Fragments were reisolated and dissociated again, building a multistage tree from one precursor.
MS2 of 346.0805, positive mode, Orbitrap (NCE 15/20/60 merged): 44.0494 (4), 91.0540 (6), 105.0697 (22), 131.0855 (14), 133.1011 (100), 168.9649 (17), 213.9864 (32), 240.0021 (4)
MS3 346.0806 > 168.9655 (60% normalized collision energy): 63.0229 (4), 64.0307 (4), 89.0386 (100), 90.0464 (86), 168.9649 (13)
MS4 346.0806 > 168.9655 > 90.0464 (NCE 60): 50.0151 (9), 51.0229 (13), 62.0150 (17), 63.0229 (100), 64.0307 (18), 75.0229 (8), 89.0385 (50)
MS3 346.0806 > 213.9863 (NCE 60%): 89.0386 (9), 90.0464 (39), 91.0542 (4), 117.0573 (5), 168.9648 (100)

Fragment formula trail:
C18H21BrNO+ -(C11H15NO)-> C7H6Br+ -(Br)-> C7H6+
C18H21BrNO+ -(C10H12)-> C8H9BrNO+
ADDUCT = [M+H]+
FORMULA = C18H20BrNO
SMILES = Cc1ccc(C)c(C(C)NC(=O)Cc2ccc(Br)cc2)c1
